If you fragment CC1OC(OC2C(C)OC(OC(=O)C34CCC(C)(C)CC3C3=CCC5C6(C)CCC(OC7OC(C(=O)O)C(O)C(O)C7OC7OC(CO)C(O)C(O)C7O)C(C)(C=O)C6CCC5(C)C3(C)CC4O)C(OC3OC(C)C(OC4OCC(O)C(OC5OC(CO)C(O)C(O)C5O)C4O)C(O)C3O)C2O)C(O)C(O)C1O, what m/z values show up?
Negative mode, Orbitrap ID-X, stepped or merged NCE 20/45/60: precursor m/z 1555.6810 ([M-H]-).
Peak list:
* 99.0085 -> 100
* 71.0135 -> 87
* 101.0240 -> 73
* 113.0242 -> 71
* 85.0291 -> 58
* 89.0240 -> 49
